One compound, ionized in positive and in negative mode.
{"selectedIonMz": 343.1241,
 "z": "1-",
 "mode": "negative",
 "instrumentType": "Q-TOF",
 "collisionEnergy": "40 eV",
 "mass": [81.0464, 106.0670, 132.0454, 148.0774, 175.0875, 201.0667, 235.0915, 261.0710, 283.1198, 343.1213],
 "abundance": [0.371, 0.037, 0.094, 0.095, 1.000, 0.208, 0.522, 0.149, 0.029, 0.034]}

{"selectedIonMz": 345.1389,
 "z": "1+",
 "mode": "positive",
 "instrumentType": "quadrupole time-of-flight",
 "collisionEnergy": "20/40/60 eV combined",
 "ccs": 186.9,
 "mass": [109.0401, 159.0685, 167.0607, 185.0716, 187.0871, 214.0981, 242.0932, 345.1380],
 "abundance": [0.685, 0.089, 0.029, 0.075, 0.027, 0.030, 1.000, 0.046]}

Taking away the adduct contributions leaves 344.1314 from 343.1241 as [M-H]-; 344.1316 from 345.1389 as [M+H]+.
FORMULA	C17H20N4O2S
FRAGMENTS	from the [M+H]+ precursor, 242.0932 C13H12N3O2+; 185.0716 C11H9N2O+; 109.0401 C5H5N2O+
SMILES	Cc1ccc(C(=O)N2CCSCC2)cc1NC(=O)c1cnn(C)c1
